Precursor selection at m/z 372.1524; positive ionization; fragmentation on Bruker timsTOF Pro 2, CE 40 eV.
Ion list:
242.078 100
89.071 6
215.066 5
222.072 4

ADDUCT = [M+H]+
NEUTRAL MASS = 371.1445
PRECURSOR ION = C20H20F2N3O2+
FRAGMENTS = 242.078 C15H10F2N+, 222.072 C15H9FN+, 89.071 C3H9N2O+
FORMULA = C20H19F2N3O2
RDBE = 12
GROUPS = amide, benzene ring, indole, aryl fluoride
SMILES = CNC(=O)CNC(=O)CCc1c(-c2ccc(F)cc2)[nH]c2ccc(F)cc12
